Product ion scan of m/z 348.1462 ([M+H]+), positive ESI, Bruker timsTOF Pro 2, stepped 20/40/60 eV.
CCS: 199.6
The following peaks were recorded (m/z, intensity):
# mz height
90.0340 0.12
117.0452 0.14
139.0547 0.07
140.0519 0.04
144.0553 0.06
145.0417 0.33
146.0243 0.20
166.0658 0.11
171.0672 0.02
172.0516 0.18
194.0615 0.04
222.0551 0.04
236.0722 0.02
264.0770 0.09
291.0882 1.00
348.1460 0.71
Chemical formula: C19H17N5O2
Inferred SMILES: c1ncn(-c2ccc(C(=O)Nc3ccccc3C(=O)NC3CC3)cc2)n1
